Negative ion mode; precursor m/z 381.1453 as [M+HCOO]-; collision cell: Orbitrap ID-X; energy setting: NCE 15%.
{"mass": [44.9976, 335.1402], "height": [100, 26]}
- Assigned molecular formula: C20H20N2O3
- Which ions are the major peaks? 335.1402 C20H19N2O3-
- Inferred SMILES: CC(C)Oc1ccc(C(=O)NCc2cncc(-c3ccoc3)c2)cc1
